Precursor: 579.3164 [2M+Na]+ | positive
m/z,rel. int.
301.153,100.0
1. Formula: C15H22N2O3
2. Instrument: Bruker timsTOF Pro 2
3. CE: 40 eV
4. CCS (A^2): 240.2
